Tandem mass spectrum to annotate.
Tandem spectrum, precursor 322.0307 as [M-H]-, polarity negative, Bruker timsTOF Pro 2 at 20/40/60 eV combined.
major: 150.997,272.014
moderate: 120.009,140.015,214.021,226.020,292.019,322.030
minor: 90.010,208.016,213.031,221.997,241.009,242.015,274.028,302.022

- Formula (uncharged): C13H10FN3O4S
- Give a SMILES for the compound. O=C(Nc1nc2c(s1)COCC2)c1ccc([N+](=O)[O-])cc1F
